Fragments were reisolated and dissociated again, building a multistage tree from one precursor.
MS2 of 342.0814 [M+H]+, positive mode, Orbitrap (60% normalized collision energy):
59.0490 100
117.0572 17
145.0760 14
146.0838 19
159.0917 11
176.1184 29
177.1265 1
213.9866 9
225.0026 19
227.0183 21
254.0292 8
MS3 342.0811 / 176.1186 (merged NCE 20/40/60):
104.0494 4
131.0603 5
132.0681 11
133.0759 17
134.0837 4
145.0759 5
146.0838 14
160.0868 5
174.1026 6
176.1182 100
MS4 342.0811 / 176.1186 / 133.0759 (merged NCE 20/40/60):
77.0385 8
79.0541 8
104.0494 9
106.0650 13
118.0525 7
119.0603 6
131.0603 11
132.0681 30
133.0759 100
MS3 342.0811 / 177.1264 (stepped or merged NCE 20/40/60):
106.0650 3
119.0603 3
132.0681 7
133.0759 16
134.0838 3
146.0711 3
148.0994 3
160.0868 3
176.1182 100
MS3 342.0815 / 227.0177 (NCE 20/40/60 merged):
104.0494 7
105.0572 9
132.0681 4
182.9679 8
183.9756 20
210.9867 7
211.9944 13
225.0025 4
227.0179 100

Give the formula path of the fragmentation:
C14H21BrN3O2+, minus C4H7BrO2 gives C10H14N3+, minus C2H5N gives C8H9N2+
C14H21BrN3O2+, minus C5H9NO2 gives C9H12BrN2+
1. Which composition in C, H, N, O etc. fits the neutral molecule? C14H20BrN3O2
2. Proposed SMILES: COC(C)C(=O)N1CCc2c(Br)cnc(N(C)C)c2C1
